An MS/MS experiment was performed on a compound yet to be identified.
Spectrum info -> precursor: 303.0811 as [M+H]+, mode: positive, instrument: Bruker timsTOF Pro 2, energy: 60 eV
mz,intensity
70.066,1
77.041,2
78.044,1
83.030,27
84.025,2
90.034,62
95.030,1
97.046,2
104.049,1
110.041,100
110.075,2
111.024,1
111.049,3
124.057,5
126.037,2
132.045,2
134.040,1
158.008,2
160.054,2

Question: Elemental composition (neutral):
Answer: C12H15FN2O4S
Question: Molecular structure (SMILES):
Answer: CC(=O)Nc1cc(S(=O)(=O)NC2CCOC2)ccc1F
